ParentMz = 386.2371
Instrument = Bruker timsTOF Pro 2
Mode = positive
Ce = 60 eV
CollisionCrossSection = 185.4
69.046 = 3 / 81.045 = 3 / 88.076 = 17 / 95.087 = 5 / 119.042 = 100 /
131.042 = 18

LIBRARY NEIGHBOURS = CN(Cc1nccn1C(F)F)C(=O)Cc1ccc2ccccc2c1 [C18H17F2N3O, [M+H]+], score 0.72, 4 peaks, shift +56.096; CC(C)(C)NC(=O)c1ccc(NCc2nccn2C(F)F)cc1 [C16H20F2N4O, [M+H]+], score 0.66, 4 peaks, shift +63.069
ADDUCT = [M+H]+
CANDIDATE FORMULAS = C18H29F2N5O2 (+2.3 ppm), C19H38Cl2FNO (-4.2 ppm), C11H32N9O4P (-4.3 ppm); 43 CHNOPSFCl formulas within 10 ppm
FORMULA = C18H29F2N5O2
PRECURSOR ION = C18H30F2N5O2+
SMILES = CN(Cc1nccn1C(F)F)C(=O)NCC1(N2CCOCC2)CCCCC1
